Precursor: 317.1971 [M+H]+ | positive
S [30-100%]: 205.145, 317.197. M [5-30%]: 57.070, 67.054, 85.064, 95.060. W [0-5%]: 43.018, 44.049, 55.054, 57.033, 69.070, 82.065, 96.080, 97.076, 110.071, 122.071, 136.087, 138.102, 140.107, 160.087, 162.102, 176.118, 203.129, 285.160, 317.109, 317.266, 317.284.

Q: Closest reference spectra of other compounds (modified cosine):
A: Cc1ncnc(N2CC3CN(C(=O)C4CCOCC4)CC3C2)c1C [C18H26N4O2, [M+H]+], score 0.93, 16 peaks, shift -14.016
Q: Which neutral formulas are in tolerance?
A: C17H24N4O2 (-0.3 ppm), C8H26FN8O2P (-0.7 ppm), C10H24N10S (-2.5 ppm), C12H27F3N4S (-3.3 ppm); 12 CHNOPSFCl formulas within 5 ppm
Q: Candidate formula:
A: C17H24N4O2
Q: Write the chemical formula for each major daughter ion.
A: 205.145 C11H17N4+; 67.054 C5H7+; 57.070 C4H9+
Q: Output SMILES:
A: c1(C)ccc(N2CC3CN(C(=O)C4CCOCC4)CC3C2)nn1
Q: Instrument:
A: Orbitrap ID-X
Q: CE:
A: merged NCE 20/45/60
